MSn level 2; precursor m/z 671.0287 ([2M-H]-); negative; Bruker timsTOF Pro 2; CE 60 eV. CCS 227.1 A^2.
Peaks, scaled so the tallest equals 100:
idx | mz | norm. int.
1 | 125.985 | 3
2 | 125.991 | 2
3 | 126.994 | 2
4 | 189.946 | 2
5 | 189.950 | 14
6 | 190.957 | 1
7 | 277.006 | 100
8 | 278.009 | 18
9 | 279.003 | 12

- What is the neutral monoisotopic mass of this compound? 336.0183
- Based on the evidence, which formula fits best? C11H13ClN2O6S
- Precursor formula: C22H25Cl2N4O12S2-
- Which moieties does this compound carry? carboxylic acid, amide, sulfonamide, benzene ring, aryl chloride
- Propose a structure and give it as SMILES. c1(Cl)cc(S(=O)(=O)N(C)CC(N)=O)ccc1OCC(=O)O
